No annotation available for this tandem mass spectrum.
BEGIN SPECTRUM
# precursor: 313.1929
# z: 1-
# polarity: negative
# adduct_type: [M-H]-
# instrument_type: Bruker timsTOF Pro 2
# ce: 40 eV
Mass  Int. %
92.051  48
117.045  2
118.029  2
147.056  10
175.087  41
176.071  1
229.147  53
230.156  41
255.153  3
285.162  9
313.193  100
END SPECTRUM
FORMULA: C19H26N2O2
SMILES: CC1(C)CCCC(C(=O)Nc2ccc(C(=O)NC3CC3)cc2)C1
